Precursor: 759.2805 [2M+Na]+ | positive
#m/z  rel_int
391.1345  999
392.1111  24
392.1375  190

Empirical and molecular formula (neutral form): C20H18F2N4O. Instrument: Bruker timsTOF Pro 2. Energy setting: 40 eV. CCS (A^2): 282.0.
